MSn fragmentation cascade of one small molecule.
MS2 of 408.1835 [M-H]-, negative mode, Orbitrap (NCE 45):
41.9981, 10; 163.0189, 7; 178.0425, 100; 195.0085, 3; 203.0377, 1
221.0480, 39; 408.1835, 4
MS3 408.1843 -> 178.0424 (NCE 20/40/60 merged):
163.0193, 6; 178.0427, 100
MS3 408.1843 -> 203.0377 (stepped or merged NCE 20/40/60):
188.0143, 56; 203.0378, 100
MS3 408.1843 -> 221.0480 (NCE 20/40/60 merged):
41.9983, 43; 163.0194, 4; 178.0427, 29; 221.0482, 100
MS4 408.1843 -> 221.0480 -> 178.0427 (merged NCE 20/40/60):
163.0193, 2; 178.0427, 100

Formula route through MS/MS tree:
C24H27ClN3O- -(C14H18N2O)-> C10H9ClN-
C24H27ClN3O- -(C13H19NO)-> C11H8ClN2-
C24H27ClN3O- -(C13H17N)-> C11H10ClN2O- -(CHNO)-> C10H9ClN-
FORMULA	C24H28ClN3O
CLASS	Phenylpiperidines
SMILES	CCc1c(C(=O)NCCc2ccc(N3CCCCC3)cc2)[nH]c2ccc(Cl)cc12
